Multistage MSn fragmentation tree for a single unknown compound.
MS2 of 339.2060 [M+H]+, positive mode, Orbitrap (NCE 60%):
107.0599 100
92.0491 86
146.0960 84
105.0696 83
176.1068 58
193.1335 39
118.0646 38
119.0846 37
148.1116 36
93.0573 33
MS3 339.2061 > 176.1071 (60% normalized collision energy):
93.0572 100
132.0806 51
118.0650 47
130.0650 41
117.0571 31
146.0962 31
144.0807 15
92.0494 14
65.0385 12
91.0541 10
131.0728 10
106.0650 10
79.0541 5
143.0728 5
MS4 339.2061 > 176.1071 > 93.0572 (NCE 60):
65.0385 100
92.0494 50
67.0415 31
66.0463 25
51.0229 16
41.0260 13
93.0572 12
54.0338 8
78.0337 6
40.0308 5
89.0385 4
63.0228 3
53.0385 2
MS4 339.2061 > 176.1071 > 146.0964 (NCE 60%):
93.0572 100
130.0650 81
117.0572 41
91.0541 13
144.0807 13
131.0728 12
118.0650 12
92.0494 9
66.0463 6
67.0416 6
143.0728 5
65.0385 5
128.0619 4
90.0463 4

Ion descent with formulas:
C21H27N2O2+ -(C10H13NO)-> C11H14NO+ -(C5H7O)-> C6H7N+
C21H27N2O2+ -(C10H13NO)-> C11H14NO+ -(CH2O)-> C10H12N+
Q: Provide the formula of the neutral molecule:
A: C21H26N2O2
Q: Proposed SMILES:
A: Cc1ccccc1CCC(=O)NC(c1cccnc1)C1CCOCC1
